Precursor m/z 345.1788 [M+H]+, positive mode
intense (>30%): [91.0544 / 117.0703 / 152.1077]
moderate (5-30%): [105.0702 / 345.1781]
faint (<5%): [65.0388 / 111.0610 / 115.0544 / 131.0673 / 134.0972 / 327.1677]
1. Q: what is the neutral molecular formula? C17H23F3N2O2
2. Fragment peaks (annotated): 117.0703 C9H9+, 115.0544 C9H7+, 105.0702 C8H9+, 91.0544 C7H7+
3. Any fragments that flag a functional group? 91.0544 = benzyl/tropylium
4. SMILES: O=C(NC(CO)Cc1ccccc1)NC1CCCC(C(F)(F)F)C1
5. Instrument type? Bruker timsTOF Pro 2
6. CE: 20/40/60 eV combined
7. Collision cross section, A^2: 175.2
